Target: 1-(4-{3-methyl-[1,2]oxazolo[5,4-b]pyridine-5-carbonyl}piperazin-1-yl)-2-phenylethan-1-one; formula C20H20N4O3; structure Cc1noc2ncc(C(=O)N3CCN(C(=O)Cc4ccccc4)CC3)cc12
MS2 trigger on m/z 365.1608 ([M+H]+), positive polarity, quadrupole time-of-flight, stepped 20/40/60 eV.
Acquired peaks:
66.033(3) 78.034(2) 81.070(2) 91.055(49) 105.045(5) 117.069(2) 133.040(9) 134.026(5) 158.066(3) 161.036(100) 163.053(8) 204.077(5) 204.082(2) 247.120(90) 365.161(55)
CCS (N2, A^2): 194.7
